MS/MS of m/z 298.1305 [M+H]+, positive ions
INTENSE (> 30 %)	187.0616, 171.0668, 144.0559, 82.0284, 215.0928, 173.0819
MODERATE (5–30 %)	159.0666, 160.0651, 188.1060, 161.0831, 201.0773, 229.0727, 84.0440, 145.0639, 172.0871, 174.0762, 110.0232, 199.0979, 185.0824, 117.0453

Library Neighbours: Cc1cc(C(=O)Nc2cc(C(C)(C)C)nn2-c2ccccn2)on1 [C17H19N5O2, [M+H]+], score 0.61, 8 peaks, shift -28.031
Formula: C15H15N5O2
Fragments: 215.0928 C11H11N4O+; 187.0616 C9H7N4O+; 173.0819 C9H9N4+; 171.0668 C9H7N4+; 160.0651 C9H8N2O+; 159.0666 C8H7N4+; 144.0559 C8H6N3+; 82.0284 C4H4NO+
Smiles: CCn1cnnc1-c1cccc(NC(=O)c2cc(C)no2)c1
Instrument: Bruker timsTOF Pro 2
Collision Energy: 40 eV
Ccs: 174.3
